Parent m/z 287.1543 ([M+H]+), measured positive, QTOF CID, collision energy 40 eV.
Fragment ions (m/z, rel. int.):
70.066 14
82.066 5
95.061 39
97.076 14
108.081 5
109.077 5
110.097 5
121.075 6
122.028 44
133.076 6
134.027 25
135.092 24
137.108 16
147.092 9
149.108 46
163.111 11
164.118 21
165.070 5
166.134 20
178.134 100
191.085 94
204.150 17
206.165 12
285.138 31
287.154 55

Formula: C12H22N4O2S. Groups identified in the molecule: tertiary amine; sulfonamide; piperidine; pyrazole. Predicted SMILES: Cc1cc(C2CCCN(CCCS(N)(=O)=O)C2)n[nH]1.
